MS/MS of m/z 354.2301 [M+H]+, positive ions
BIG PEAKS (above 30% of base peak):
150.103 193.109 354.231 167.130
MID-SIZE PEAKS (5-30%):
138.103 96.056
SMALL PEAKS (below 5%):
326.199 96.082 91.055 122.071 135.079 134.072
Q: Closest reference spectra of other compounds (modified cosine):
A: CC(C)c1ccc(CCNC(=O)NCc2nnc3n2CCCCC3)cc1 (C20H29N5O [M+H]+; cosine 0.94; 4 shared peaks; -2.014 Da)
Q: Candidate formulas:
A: C20H27N5O (+3.6 ppm), C12H31N7O3S (+5.4 ppm), C14H32FN5O2S (-9.2 ppm); 22 CHNOPSFCl formulas within 10 ppm
Q: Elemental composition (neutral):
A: C20H27N5O
Q: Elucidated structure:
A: O=C(NCc1nnc2n1CCCCC2)NCC1(c2ccccc2)CCC1
Q: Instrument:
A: Bruker timsTOF Pro 2
Q: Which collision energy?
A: 20/40/60 eV combined
